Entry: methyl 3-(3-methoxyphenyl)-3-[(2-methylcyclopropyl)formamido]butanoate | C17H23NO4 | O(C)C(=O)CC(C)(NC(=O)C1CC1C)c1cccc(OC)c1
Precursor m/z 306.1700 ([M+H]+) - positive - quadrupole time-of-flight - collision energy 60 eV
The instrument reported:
91.0544, 100.0 C7H7+ / 115.0543, 46.2 C9H7+ / 132.0568, 27.0 C9H8O+ / 131.0502, 25.2 C9H7O+ / 107.0493, 23.1 C7H7O+ / 104.0616, 14.6 C8H8+ / 117.0710, 13.6 C9H9+ / 135.0442, 13.4 / 147.0792, 8.2 C10H11O+ / 108.0568, 6.6 C7H8O+ / 103.0538, 5.9 C8H7+ / 77.0383, 5.6 C6H5+
Collision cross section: 171.0
